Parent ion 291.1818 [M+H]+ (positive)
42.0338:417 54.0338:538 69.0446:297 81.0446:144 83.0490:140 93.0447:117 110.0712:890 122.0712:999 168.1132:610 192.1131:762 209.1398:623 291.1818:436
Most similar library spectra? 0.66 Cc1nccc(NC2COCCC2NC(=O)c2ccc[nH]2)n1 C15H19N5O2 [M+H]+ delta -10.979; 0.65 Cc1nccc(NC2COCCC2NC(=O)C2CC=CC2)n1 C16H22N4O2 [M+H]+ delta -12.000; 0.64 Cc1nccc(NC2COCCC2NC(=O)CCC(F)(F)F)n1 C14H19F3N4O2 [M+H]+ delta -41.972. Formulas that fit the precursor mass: C15H22N4O2 (+0.9 ppm), C12H23FN4O3 (-3.1 ppm), C10H23ClN8 (+3.8 ppm); 6 CHNOPSFCl formulas within 5 ppm. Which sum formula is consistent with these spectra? C15H22N4O2. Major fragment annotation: 192.1131 C10H14N3O+, 122.0712 C6H8N3+, 110.0712 C5H8N3+. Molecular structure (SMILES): Cc1nccc(NC2COCCC2NC(=O)C2CC2C)n1. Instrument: Orbitrap ID-X, MSn scans merged into one pseudo-MS2. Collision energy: NCE 20/40/45/60 merged.
